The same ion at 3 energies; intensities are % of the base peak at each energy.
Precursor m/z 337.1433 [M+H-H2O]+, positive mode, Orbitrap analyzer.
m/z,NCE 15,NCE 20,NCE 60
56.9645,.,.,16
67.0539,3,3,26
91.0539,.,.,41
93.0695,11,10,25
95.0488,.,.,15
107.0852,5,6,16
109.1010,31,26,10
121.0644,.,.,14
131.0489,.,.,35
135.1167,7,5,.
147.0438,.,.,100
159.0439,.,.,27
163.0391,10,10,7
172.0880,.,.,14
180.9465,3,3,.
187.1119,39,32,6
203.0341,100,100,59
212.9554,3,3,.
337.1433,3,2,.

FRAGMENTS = 203.0341 C11H7O4+; 159.0439 C10H7O2+; 121.0644 C8H9O+; 109.1010 C8H13+; 107.0852 C8H11+; 95.0488 C6H7O+; 93.0695 C7H9+; 67.0539 C5H7+
FORMULA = C21H22O5
CLASS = Terpene lactones
SMILES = CC(C)=CC(O)CC(C)=CCOc1c2ccoc2cc2oc(=O)ccc12
NAME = Notopterol
